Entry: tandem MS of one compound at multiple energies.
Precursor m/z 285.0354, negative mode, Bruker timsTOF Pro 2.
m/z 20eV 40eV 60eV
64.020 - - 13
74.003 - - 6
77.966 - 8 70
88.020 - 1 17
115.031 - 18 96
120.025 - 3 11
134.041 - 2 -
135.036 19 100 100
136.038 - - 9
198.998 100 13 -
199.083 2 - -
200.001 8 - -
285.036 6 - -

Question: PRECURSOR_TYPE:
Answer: [M-H]-
Question: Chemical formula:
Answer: C11H11FN2O4S
Question: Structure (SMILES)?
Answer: c1(C#N)c(F)cccc1S(=O)(=O)NC(C)CC(=O)O
Question: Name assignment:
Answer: (3R)-3-(2-cyano-3-fluorobenzenesulfonamido)butanoic acid
